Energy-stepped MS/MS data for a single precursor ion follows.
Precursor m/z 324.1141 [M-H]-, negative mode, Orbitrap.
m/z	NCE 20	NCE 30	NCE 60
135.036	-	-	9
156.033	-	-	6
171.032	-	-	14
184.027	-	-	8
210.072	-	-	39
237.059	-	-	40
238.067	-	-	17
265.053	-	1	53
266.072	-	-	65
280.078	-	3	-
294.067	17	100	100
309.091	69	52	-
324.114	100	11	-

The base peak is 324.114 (C18H15FN3O2-) when the collision energy is low and 294.067 (C16H9FN3O2-) when it is high.
1. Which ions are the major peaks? 309.091 C17H12FN3O2-, 294.067 C16H9FN3O2-
2. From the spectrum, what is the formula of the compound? C18H16FN3O2
3. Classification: Phenol ethers / Anisoles
4. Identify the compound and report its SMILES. COc1cc2c(cc1OC)Cc1c(Nc3cccc(F)c3)n[nH]c1-2
